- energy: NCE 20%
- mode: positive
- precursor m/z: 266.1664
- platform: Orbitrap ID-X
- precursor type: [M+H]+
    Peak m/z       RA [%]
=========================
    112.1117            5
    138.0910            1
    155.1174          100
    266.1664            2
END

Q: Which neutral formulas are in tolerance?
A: C14H20FN3O (+0.3 ppm), C16H24ClN (-2.3 ppm), C11H21F2N3O2 (-4.0 ppm), C17H19N3 (+4.6 ppm)
Q: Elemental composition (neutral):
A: C14H20FN3O
Q: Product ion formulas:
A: 155.1174 C8H15N2O+; 112.1117 C7H14N+
Q: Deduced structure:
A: NCCC1CCN(C(=O)Nc2cccc(F)c2)CC1
